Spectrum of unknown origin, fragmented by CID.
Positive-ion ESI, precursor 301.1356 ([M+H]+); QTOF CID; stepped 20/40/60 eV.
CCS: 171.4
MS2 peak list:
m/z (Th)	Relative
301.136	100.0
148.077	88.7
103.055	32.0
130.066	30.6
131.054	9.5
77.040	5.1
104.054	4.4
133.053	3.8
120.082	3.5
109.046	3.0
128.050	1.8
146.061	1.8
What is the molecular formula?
C17H17FN2O2
Structure, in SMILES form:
O=C(Cc1cccc(F)c1)NC1CCCc2[nH]c(=O)ccc21
